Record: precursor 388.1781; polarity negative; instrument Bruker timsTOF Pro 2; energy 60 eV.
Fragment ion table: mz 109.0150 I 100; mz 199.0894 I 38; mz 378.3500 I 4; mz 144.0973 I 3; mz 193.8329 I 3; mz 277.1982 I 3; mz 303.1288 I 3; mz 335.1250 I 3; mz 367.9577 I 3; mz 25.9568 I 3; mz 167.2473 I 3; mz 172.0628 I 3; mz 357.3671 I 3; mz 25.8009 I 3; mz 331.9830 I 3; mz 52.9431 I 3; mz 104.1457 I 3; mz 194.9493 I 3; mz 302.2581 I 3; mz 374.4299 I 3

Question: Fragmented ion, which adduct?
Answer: [M-H]-
Question: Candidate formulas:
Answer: C15H28F4N3O2P (-0.4 ppm), C22H23N5O2 (+0.5 ppm), C21H28ClN3O2 (-4.2 ppm), C12H26F3N7O2S (+8.5 ppm), C14H32FN3O4S2 (+9.1 ppm); 75 CHNOPSFCl formulas within 10 ppm
Question: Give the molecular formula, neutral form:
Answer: C22H23N5O2
Question: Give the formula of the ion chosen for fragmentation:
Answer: C22H22N5O2-
Question: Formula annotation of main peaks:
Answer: 172.0628 C8H6N5-; 109.0150 C3HN4O-
Question: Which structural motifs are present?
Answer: amide, benzene ring
Question: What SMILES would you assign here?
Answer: C(=O)(Cn1cnc(NC(=O)C(c2ccccc2)C2CC2)n1)NCc1ccccc1
Question: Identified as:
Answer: N-benzyl-2-[3-(2-cyclopropyl-2-phenylacetamido)-1H-1,2,4-triazol-1-yl]acetamide
